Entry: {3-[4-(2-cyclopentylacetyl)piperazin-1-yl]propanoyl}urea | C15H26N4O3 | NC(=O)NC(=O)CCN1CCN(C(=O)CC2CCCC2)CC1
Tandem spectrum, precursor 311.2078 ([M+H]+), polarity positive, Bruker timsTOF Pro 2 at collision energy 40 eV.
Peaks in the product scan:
s (above 30% of base peak) | 83.086 / 99.092 / 184.109
m (5-30%) | 209.165
w (below 5%) | 70.065 / 111.081 / 154.123 / 180.138 / 251.139
